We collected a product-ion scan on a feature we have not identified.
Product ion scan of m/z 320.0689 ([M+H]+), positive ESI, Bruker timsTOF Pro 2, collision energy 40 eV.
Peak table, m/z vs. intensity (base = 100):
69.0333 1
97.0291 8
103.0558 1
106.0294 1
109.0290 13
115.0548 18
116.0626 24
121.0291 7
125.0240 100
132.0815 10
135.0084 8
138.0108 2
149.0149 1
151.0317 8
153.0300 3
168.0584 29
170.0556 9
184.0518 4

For [M+H]+ the neutral molecule weighs 320.0689 - 1.0073 = 319.0616.
Mass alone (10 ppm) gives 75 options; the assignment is C16H14ClNO4, error +1.5 ppm, RDBE 10.
Reading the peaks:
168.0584 C9H11ClN+, loss of C7H4O4
125.0240 C6H5O3+, loss of C10H10ClNO
116.0626 C9H8+, loss of C7H7ClNO4
115.0548 C9H7+, loss of C7H8ClNO4
109.0290 C6H5O2+, loss of C10H10ClNO2
Which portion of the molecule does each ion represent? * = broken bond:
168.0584 *NC1(c2ccccc2Cl)CC1
125.0240 *c1ccoc1CC(=O)O
116.0626 *c1ccccc1C1(*)CC1
115.0548 *c1ccccc1C1(*)CC1
Verdict: c1ccc(C2(NC(=O)c3ccoc3CC(=O)O)CC2)c(Cl)c1 (formula C16H14ClNO4).
